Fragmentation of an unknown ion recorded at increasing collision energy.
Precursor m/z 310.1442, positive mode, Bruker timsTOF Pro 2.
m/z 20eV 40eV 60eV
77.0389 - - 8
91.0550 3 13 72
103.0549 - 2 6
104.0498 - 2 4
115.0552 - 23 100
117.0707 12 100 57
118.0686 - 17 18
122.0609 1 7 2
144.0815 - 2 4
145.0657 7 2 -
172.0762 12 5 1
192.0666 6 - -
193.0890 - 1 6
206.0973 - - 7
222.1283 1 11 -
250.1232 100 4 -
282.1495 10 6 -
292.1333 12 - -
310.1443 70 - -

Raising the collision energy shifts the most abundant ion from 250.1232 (C17H16NO+) to 115.0552 (C9H7+).
- Identify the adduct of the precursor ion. [M+H]+
- Candidate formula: C19H19NO3
- Compound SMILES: O=C(O)CCc1ccc(NC(=O)C2(c3ccccc3)CC2)cc1
